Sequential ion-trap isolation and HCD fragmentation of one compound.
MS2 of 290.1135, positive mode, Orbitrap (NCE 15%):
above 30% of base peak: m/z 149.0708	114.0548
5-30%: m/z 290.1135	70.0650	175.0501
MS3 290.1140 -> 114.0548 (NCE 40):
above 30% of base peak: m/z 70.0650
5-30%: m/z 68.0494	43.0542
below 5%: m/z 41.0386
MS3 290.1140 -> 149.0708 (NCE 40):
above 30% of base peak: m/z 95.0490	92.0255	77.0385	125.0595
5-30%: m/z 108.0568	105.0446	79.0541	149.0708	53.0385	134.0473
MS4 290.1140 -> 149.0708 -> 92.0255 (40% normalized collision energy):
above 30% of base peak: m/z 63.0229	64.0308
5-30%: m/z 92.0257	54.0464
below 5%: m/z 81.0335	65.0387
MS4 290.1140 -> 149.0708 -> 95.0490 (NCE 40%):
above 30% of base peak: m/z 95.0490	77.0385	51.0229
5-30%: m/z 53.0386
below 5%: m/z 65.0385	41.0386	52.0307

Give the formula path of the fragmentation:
C14H16N3O4+ -(C9H8N2O2)-> C5H8NO2+
C14H16N3O4+ -(C6H7NO3)-> C8H9N2O+ -(C2H5N2)-> C6H4O+
C14H16N3O4+ -(C6H7NO3)-> C8H9N2O+ -(C2H2N2)-> C6H7O+
Adduct:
[M+H]+
What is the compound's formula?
C14H15N3O4
Tentative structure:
COc1cccc(-c2noc(N3CCCC3C(=O)O)n2)c1
